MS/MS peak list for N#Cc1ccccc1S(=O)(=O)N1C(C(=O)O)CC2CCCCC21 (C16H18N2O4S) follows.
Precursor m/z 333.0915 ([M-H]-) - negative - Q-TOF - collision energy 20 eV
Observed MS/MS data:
strong (>30%): 102.035 165.997 333.092
medium (5-30%): 118.030
Ion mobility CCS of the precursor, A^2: 174.3
